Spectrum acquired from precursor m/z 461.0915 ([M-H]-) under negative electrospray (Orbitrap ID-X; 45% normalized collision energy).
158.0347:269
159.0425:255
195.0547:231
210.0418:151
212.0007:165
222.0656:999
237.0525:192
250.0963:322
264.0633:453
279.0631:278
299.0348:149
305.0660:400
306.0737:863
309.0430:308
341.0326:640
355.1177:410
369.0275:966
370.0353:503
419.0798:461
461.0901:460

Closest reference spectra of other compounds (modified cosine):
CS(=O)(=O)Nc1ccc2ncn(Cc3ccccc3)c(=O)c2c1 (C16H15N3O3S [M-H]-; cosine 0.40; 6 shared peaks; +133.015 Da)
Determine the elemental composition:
C23H18N4O5S
Which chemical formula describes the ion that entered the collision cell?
C23H17N4O5S-
Major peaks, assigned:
419.0798 C21H15N4O4S-; 158.0347 C8H4N3O-
rdbe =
17
Substructure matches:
lactam, aniline nitrogen, sulfonamide, benzene ring, pyrimidine
Annotated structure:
O=C1COc2ccc(S(=O)(=O)Nc3ccc4ncn(Cc5ccccc5)c(=O)c4c3)cc2N1
